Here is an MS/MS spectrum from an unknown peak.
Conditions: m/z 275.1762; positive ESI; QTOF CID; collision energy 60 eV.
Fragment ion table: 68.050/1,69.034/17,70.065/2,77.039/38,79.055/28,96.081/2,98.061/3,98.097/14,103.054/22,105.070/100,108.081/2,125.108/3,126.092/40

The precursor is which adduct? [M+H]+
Formula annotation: C16H22N2O2
Propose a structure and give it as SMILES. Cc1cccc(CC(=O)NC(C)CN2CCCC2=O)c1
Record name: 2-(3-methylphenyl)-N-[1-(2-oxopyrrolidin-1-yl)propan-2-yl]acetamide
